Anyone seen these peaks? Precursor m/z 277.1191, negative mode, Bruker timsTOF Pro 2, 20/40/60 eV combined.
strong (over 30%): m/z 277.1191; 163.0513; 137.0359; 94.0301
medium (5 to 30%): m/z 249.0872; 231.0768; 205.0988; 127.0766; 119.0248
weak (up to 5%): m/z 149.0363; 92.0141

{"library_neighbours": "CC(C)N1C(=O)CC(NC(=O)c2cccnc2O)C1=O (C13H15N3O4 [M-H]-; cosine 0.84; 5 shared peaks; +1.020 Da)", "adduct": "[M-H]-", "formula": "C14H18N2O4", "fragments": "249.0872 C12H13N2O4-; 231.0768 C12H11N2O3-; 205.0988 C11H13N2O2-; 163.0513 C8H7N2O2-; 137.0359 C6H5N2O2-; 127.0766 C7H11O2-; 119.0248 C6H3N2O-; 94.0301 C5H4NO-", "neutral_losses": "C2H4 (ethylene) to 249.0872, C2H6O (ethanol) to 231.0768", "rdbe": "7", "groups": "ester; amide; pyridine; piperidine", "smiles": "n1cccc(C(=O)N2CCCC(C(=O)OCC)C2)c1O"}
